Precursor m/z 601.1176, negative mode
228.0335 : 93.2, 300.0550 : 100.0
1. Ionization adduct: [2M-H]-
2. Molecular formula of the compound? C12H15NO6S
3. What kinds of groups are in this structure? carboxylic acid; sulfonamide; benzene ring
4. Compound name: 3-(3,4-dihydro-2H-1,5-benzodioxepine-7-sulfonamido)propanoic acid
5. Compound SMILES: O1CCCOc2cc(S(=O)(=O)NCCC(=O)O)ccc21
6. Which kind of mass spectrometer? Bruker timsTOF Pro 2
7. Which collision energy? 40 eV
8. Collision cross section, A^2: 218.4
